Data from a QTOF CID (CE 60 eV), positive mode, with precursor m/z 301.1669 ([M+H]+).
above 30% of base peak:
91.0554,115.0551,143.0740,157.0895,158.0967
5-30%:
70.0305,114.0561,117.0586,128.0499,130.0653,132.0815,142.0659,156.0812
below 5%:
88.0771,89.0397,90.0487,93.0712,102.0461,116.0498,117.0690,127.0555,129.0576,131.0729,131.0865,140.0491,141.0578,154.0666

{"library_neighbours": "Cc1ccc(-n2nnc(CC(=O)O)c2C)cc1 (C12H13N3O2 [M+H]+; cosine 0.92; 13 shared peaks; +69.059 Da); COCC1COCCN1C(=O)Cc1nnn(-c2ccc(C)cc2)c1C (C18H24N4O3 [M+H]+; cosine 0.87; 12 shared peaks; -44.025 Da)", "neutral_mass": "300.1586", "formula": "C16H20N4O2", "precursor_ion": "C16H21N4O2+", "smiles": "Cc1ccc(-n2nnc(CC(=O)N3CCOCC3)c2C)cc1", "name": "2-[5-methyl-1-(4-methylphenyl)-1H-1,2,3-triazol-4-yl]-1-(morpholin-4-yl)ethan-1-one"}
